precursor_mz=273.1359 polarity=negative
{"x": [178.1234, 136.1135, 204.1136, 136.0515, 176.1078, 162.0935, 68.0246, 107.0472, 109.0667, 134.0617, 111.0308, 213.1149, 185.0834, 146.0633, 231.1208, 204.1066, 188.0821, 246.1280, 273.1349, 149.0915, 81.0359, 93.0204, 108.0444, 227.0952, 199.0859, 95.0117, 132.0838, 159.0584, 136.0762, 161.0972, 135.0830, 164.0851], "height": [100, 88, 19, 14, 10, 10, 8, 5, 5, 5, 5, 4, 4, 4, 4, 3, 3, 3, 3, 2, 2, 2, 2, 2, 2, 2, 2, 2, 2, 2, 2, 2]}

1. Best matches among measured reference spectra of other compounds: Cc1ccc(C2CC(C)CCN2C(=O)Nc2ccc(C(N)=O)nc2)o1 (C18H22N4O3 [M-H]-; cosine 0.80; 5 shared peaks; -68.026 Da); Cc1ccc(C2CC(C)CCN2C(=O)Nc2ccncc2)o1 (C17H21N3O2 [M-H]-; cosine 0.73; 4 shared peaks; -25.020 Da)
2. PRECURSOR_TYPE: [M-H]-
3. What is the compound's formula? C14H18N4O2
4. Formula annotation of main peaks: 178.1234 C11H16NO-; 176.1078 C11H14NO-; 162.0935 C10H12NO-; 136.1135 C9H14N-; 136.0515 C6H6N3O-; 134.0617 C8H8NO-; 109.0667 C7H9O-; 68.0246 C2H2N3-
5. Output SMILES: c1(C2CC(C)CCN2C(=O)c2c[nH]nn2)ccc(C)o1
6. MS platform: Bruker timsTOF Pro 2
7. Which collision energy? 40 eV
8. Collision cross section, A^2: 171.7
